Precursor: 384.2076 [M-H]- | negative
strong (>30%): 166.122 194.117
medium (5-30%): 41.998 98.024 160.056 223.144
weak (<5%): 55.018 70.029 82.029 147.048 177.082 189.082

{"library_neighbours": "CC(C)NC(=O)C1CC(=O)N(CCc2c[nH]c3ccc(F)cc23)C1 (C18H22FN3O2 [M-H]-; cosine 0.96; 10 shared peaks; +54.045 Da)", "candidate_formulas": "C18H24FN9 (+2.6 ppm), C14H32FN5O4S (-2.7 ppm), C12H26F3N9O2 (-3.3 ppm), C22H28FN3O2 (-4.4 ppm); 27 CHNOPSFCl formulas within 5 ppm", "formula": "C22H28FN3O2", "name": "N-cycloheptyl-1-[2-(5-fluoro-1H-indol-3-yl)ethyl]-5-oxopyrrolidine-3-carboxamide", "smiles": "O=C(NC1CCCCCC1)C1CC(=O)N(CCc2c[nH]c3ccc(F)cc23)C1", "instrument": "Orbitrap ID-X", "collision_energy": "NCE 60"}
